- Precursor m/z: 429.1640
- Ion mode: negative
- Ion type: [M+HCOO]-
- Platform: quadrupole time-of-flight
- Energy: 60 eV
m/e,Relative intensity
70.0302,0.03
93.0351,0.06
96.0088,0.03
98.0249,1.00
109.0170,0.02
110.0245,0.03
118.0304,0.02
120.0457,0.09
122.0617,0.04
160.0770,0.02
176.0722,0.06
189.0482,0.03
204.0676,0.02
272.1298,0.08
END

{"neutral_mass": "384.1661", "precursor_ion": "C20H24F3N2O5-", "fragments": "189.0482 C7H7F2N2O2-; 176.0722 C10H10NO2-; 122.0617 C7H8NO-; 120.0457 C7H6NO-; 110.0245 C5H4NO2-; 98.0249 C4H4NO2-; 96.0088 C4H2NO2-; 93.0351 C6H5O-", "formula": "C19H23F3N2O3", "rdbe": "8", "groups": "amide; lactam; benzene ring; trifluoromethyl", "smiles": "C1CCC(Oc2ccccc2CNC(=O)C2CC(=O)N(CC(F)(F)F)C2)C1"}
